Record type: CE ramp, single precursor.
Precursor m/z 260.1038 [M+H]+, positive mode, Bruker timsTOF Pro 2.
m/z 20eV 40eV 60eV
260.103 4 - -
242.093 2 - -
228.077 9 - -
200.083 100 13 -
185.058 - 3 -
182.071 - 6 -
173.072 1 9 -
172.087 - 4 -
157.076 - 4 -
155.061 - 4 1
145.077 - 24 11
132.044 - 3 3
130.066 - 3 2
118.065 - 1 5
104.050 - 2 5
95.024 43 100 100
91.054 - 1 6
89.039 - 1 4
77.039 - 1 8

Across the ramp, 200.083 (C11H10N3O+) is the base peak at the low end and 95.024 (C4H3N2O+) at the high end.
{"fragments": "200.083 C11H10N3O+, 95.024 C4H3N2O+", "formula": "C13H13N3O3", "smiles": "COC(=O)Cc1cccc(NC(=O)c2cc[nH]n2)c1"}
